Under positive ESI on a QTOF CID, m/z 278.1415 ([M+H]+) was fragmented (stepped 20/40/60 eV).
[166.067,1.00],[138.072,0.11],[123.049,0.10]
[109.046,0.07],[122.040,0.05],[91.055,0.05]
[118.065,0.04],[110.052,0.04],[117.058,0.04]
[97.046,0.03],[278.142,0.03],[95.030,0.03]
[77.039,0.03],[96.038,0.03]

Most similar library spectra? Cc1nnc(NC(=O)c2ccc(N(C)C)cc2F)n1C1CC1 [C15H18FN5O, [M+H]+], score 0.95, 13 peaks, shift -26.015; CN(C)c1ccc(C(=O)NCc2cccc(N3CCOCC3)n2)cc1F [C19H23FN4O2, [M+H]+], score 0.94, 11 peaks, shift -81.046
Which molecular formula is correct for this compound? C13H16FN5O
Telltale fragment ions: 109.046 = fluorobenzyl
Total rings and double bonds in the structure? 8
Structure, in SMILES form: n1cn(C)c(CNC(=O)c2ccc(N(C)C)c(F)c2)n1
